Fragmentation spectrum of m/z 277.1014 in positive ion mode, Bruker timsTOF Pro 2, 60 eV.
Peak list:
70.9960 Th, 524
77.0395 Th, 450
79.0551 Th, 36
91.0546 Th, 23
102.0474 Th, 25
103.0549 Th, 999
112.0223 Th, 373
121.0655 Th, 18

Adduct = [M+H]+
Formula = C14H16N2O2S
Smiles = Cc1nc(CNC(C)(C(=O)O)c2ccccc2)cs1
